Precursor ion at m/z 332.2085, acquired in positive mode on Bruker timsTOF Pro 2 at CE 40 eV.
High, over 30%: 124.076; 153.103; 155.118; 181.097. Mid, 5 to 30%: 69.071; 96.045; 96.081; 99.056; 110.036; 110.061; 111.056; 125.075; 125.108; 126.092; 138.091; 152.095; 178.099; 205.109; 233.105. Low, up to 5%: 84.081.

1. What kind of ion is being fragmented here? [M+H]+
2. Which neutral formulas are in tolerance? C17H25N5O2 (+1.2 ppm), C16H30ClN3O2 (-4.3 ppm), C11H27F2N5O4 (-5.7 ppm), C12H23F2N9 (-9.7 ppm), C9H26FN7O5 (+9.9 ppm); 17 CHNOPSFCl formulas within 10 ppm
3. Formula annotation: C17H25N5O2
4. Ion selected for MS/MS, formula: C17H26N5O2+
5. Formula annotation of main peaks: 181.097 C9H13N2O2+, 155.118 C8H15N2O+, 153.103 C8H13N2O+
6. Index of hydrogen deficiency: 8
7. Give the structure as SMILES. CC(C1CC1)n1cc(NC(=O)N2CCCC3C(=O)N(C)CC32)cn1
